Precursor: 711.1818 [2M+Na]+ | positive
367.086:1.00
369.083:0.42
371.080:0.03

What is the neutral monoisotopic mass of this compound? 344.0961
Neutral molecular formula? C15H21ClN2O3S
Which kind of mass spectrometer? Bruker timsTOF Pro 2
Collision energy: 20/40/60 eV combined
CCS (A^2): 254.4
